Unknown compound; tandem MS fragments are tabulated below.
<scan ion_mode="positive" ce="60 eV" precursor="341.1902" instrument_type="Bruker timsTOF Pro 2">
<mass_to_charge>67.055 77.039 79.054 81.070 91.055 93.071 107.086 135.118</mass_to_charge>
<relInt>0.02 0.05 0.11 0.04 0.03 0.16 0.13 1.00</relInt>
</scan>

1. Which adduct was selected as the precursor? [M+H]+
2. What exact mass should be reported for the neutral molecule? 340.1821
3. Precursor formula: C17H29N2O3S+
4. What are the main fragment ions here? 135.118 C10H15+, 107.086 C8H11+, 93.071 C7H9+, 81.070 C6H9+, 79.054 C6H7+
5. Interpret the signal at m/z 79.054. C6H7+
6. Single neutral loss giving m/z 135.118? C7H14N2O3S
7. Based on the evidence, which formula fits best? C17H28N2O3S
8. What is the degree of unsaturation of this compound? 5
9. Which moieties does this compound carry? amide; sulfonamide
10. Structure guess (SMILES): C1C2CC3CC(C2)CC1(C(=O)N1CCCN(S(C)(=O)=O)CC1)C3
